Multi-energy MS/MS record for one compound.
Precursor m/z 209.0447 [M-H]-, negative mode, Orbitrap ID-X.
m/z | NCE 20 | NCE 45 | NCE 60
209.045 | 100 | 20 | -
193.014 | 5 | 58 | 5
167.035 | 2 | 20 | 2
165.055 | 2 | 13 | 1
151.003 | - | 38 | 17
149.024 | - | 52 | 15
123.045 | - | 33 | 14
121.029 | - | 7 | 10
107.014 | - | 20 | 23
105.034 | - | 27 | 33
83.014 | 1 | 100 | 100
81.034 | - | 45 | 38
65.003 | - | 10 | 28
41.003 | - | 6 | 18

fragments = 193.014 C9H5O5-; 167.035 C8H7O4-; 165.055 C9H9O3-; 151.003 C7H3O4-; 149.024 C8H5O3-; 123.045 C7H7O2-; 121.029 C7H5O2-; 107.014 C6H3O2-
formula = C10H10O5
class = Carbonyl compounds
np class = Polyketides > Phloroglucinols > Acyl phloroglucinols
smiles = c1(C(C)=O)c(O)cc(O)c(C(C)=O)c1O
name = 2,4-Diacetylphloroglucinol
